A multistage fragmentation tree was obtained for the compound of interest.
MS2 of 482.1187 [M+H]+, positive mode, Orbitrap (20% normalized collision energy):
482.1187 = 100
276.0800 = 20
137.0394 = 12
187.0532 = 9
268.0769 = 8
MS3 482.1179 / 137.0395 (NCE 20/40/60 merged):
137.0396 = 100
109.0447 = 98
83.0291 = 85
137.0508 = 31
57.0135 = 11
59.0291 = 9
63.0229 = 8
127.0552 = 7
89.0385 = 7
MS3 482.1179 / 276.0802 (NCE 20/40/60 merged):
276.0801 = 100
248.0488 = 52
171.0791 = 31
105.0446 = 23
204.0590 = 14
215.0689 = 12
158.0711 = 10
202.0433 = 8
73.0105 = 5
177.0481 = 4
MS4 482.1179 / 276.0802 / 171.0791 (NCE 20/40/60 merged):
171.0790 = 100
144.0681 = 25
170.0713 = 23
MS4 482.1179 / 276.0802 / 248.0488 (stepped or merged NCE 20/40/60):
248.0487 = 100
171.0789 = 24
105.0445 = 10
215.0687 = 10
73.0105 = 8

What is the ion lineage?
C24H21FN3O5S+, minus C16H15N3O4S gives C8H6FO+
C24H21FN3O5S+, minus C11H7FO3 gives C13H14N3O2S+, minus C2H4 gives C11H10N3O2S+
1. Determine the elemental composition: C24H20FN3O5S
2. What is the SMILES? CCOC(=O)c1sc(N2C(=O)C(=O)C(=C(O)c3ccc(C)c(F)c3)C2c2cccnc2)nc1C
